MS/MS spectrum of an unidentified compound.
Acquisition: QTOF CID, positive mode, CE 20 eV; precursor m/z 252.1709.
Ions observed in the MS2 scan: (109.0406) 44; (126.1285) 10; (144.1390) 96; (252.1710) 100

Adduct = [M+H]+
Formula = C13H21N3O2
Smiles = Cc1[nH]ncc1C(=O)N1CCC(CO)(C(C)C)C1
Name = [1-(5-methyl-1H-pyrazole-4-carbonyl)-3-(propan-2-yl)pyrrolidin-3-yl]methanol
